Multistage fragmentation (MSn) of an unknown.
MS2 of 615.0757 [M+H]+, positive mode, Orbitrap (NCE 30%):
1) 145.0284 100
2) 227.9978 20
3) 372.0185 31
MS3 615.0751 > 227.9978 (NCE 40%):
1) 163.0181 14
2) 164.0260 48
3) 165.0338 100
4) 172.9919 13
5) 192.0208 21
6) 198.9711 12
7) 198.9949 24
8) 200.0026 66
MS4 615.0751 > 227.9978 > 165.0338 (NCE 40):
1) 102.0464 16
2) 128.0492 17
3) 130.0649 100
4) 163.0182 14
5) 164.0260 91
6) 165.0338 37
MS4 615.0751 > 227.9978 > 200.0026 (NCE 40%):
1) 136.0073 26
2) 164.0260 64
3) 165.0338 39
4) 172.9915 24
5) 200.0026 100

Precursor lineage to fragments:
C29H25Cl2N2O7S+ -(C19H17NO6S)-> C10H8Cl2NO+ -(CClO)-> C9H8ClN+
C29H25Cl2N2O7S+ -(C19H17NO6S)-> C10H8Cl2NO+ -(CO)-> C9H8Cl2N+
{"formula": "C29H24Cl2N2O7S", "class": "Carboxylic acids and derivatives / Amino acids, peptides, and analogues", "name": "Lifitegrast", "smiles": "CS(=O)(=O)c1cccc(CC(NC(=O)c2c(Cl)cc3c(c2Cl)CCN(C(=O)c2ccc4ccoc4c2)C3)C(=O)O)c1"}
